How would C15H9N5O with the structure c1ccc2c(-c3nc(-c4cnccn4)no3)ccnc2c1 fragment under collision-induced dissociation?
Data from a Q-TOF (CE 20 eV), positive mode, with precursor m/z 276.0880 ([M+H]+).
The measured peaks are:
128.0497:19 129.0574:37 156.0447:100 276.0881:64
Collision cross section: 164.9
